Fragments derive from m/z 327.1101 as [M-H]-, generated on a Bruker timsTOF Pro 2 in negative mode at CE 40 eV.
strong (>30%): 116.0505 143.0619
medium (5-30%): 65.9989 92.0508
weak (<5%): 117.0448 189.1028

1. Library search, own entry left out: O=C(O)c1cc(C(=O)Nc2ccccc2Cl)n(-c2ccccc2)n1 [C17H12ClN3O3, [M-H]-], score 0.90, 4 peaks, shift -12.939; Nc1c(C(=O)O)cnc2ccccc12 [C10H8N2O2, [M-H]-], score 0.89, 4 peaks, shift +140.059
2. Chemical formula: C16H16N4O4
3. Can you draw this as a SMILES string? CN1CC(NC(=O)c2cc(C(=O)O)nn2-c2ccccc2)CC1=O
